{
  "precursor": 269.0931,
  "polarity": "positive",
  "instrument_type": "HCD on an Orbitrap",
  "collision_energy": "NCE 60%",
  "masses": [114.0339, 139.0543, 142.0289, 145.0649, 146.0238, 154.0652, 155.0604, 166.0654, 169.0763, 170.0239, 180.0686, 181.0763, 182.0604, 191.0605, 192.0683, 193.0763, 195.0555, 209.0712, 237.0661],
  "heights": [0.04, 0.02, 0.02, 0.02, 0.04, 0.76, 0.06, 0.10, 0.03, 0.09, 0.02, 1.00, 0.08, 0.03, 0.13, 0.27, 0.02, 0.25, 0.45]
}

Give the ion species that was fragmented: [M+H]+
Formula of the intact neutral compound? C15H12N2O3
Structural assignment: COC(=O)c1[nH]c(=O)c2ccccc2c1-c1ccc[nH]1
